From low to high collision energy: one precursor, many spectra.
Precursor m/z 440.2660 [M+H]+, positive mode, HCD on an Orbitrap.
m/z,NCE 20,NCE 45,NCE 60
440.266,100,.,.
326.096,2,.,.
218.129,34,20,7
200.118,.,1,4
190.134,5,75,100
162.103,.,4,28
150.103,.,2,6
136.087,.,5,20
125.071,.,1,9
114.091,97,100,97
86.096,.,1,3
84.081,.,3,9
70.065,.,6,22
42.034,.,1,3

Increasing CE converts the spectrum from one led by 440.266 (C24H34N5O3+) to one led by 190.134 (C11H16N3+).
{"formula": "C24H33N5O3", "smiles": "c1(N2CCCC(C(=O)Nc3ccccc3OCCN3CCOCC3)C2)nc(C)cc(C)n1", "name": "EiM08-38574"}
